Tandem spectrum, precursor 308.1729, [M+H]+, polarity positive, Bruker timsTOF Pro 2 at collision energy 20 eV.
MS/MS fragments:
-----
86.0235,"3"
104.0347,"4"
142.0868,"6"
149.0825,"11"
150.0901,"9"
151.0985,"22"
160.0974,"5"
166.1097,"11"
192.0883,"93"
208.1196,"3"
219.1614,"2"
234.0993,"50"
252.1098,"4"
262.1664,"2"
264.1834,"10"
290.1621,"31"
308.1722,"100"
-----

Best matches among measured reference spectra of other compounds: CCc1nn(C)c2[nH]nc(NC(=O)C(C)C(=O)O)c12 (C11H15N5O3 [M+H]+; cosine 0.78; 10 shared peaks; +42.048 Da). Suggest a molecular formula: C14H21N5O3. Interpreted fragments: 290.1621 C14H20N5O2+; 234.0993 C10H12N5O2+; 192.0883 C8H10N5O+. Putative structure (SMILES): CCc1nn(C)c2[nH]nc(NC(=O)C(C(=O)O)C(C)(C)C)c12.
